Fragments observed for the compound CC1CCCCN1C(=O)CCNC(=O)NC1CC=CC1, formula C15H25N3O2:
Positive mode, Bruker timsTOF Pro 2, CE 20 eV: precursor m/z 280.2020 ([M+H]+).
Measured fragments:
strong (>30%): 171.1497 [C9H19N2O+] 197.1291 [C10H17N2O2+]
medium (5-30%): 84.0812 [C5H10N+] 154.1232 [C9H16NO+] 181.0979 [C9H13N2O2+] 280.2021 [C15H26N3O2+]
weak (<5%): 100.1124 [C6H14N+]
Ion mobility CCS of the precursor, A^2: 172.0
